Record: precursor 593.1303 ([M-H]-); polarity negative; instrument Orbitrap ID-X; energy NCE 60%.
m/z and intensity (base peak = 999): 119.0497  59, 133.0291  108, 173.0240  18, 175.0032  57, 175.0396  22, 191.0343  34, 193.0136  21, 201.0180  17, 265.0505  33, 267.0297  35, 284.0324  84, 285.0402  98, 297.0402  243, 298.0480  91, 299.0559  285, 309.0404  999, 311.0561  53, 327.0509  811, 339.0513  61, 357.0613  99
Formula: C30H26O13
Class: Phenylpropanoids and polyketides > Flavonoids
Smiles: O=C(C=Cc1ccc(O)cc1)OC1C(c2c(O)cc(O)c3c(=O)cc(-c4ccc(O)c(O)c4)oc23)OC(CO)C(O)C1O
Name: Orientin-2''-O-p-trans-coumarate
